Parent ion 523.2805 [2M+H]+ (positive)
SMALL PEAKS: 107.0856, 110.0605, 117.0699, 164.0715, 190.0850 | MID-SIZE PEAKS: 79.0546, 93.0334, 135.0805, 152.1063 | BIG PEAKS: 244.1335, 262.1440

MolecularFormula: C15H19NO3. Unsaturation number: 7. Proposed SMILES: O=C(NC1CC2(C(=O)O)CC12)C1C2C3CCC(C3)C12. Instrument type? Bruker timsTOF Pro 2. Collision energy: 20/40/60 eV combined. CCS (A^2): 231.4.
